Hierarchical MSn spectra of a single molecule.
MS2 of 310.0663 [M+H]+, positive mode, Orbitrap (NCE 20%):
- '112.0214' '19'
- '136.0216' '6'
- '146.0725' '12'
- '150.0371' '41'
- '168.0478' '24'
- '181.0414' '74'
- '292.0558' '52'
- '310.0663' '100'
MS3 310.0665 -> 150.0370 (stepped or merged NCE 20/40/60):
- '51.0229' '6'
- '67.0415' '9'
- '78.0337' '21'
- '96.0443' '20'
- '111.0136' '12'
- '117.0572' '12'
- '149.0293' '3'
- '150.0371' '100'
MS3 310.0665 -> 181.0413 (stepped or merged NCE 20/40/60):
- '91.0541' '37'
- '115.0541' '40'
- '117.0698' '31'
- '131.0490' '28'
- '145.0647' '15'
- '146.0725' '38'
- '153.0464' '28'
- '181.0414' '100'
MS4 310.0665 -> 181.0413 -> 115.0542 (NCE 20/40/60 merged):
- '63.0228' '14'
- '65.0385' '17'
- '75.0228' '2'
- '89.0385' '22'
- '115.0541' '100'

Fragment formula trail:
C15H17ClNO2S+ -(C7H9ClO2)-> C8H8NS+
C15H17ClNO2S+ -(C5H7NOS)-> C10H10ClO+ -(CH3ClO)-> C9H7+
Q: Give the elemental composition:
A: C15H16ClNO2S
Q: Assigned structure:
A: Cc1cc(OCC(O)CSc2ccccn2)ccc1Cl
